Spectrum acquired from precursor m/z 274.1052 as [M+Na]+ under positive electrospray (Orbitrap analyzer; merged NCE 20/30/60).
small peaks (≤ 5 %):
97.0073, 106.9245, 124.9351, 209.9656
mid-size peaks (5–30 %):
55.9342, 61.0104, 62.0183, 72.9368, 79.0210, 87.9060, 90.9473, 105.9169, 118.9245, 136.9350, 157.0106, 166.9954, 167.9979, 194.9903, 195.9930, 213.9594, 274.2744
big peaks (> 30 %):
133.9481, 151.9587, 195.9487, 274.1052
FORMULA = C13H17NO4
RDBE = 6
SMILES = c1(OCC(=O)N2CC(C)(O)C2)ccccc1OC
